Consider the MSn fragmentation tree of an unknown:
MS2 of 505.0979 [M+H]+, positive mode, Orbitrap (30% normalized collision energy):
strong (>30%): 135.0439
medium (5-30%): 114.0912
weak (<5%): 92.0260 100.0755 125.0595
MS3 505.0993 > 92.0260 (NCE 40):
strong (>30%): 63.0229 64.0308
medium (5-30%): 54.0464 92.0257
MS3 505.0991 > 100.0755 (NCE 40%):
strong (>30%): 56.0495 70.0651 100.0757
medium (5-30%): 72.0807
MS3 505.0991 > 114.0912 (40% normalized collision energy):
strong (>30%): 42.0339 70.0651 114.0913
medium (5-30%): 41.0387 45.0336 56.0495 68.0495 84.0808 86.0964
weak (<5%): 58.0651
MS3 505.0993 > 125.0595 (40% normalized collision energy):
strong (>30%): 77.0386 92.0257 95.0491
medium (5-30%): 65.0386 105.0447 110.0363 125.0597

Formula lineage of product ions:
C23H26IN2O3+ -(C17H22IN2O2)-> C6H4O+
C23H26IN2O3+ -(C18H16INO2)-> C5H10NO+
C23H26IN2O3+ -(C17H14INO2)-> C6H12NO+
FORMULA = C23H25IN2O3
CLASS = Benzoylindoles
SMILES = O(C)c1ccc(C(=O)c2c(C)n(CCN3CCOCC3)c3cc(I)ccc23)cc1
